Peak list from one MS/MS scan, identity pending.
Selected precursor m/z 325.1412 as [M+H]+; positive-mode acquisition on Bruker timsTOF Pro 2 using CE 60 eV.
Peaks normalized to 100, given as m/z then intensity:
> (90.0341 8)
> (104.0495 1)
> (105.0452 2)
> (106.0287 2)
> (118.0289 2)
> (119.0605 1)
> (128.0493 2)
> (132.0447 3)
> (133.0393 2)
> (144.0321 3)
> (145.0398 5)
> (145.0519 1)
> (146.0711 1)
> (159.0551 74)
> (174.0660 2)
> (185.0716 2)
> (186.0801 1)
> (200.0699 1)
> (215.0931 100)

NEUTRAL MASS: 324.1335
FORMULA: C16H16N6O2
NAME: N-[3-(4,5-dimethyl-4H-1,2,4-triazol-3-yl)phenyl]-6-methoxypyridazine-3-carboxamide
SMILES: n1nc(C)n(C)c1-c1cccc(NC(=O)c2ccc(OC)nn2)c1
